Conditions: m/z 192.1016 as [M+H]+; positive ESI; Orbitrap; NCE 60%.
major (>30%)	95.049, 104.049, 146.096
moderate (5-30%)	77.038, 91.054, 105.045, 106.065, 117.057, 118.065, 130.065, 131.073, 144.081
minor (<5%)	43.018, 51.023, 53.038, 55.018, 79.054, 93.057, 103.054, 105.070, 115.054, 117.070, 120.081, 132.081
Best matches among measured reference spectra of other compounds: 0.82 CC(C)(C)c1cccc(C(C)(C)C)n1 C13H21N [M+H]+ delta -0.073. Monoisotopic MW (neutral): 191.0946. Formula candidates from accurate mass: C11H13NO2 (-1.6 ppm), C6H14ClN5 (+2.9 ppm). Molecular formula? C11H13NO2. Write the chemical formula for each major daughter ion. 146.096 C10H12N+; 144.081 C10H10N+; 117.057 C8H7N+; 106.065 C7H8N+; 104.049 C7H6N+. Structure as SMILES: O=C(O)C1CCCN1c1ccccc1. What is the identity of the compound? 1-phenylpyrrolidine-2-carboxylic acid.
